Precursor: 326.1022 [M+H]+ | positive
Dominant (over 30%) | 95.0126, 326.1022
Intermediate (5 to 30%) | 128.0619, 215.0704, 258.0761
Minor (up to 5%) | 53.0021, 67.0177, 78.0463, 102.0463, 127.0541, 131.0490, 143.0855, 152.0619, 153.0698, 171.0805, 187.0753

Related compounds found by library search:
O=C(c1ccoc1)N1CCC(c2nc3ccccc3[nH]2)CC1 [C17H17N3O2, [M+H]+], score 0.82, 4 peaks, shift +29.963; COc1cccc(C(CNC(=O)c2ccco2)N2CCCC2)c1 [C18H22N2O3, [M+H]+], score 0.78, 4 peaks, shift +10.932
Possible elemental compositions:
C18H15NO5 (-0.3 ppm), C16H17F2NO2S (+0.4 ppm), C19H19NS2 (-3.0 ppm), C13H15F4NO4 (+3.7 ppm), C12H24NO3PS2 (+4.3 ppm); 32 CHNOPSFCl formulas within 5 ppm
Which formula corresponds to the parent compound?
C18H15NO5
Product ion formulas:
258.0761 C14H12NO4+, 215.0704 C13H11O3+, 95.0126 C5H3O2+
double_bond_equivalents:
12
Can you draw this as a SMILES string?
O=C(NCCc1ccc(OC(=O)c2ccco2)cc1)c1ccco1
Identify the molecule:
4-[2-(2-furoylamino)ethyl]phenyl 2-furoate
Which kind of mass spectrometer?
Orbitrap ID-X, MSn scans merged into one pseudo-MS2
Collision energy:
NCE 20/30/40/60 merged
